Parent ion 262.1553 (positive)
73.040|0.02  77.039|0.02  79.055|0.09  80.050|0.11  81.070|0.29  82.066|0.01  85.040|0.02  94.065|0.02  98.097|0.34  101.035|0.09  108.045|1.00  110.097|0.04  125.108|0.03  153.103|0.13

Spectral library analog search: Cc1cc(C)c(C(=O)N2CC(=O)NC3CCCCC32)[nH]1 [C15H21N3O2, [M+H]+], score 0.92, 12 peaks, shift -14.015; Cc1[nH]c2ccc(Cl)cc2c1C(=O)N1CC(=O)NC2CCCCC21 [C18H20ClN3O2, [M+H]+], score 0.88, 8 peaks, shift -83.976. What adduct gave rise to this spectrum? [M+H]+. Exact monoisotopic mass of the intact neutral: 261.1477. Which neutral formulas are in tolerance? C14H19N3O2 (+1.1 ppm), C7H19N9S (-1.5 ppm), C12H24NO3P (-5.2 ppm), C9H19F4N3O (+6.1 ppm), C7H16FN9O (+7.0 ppm); 8 CHNOPSFCl formulas within 10 ppm. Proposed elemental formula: C14H19N3O2. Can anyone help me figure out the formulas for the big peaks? 108.045 C6H6NO+; 98.097 C6H12N+; 81.070 C6H9+. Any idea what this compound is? 4-(1-methyl-1H-pyrrole-2-carbonyl)-decahydroquinoxalin-2-one. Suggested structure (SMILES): Cn1cccc1C(=O)N1CC(=O)NC2CCCCC21. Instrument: Bruker timsTOF Pro 2. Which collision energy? 40 eV. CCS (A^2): 160.8.
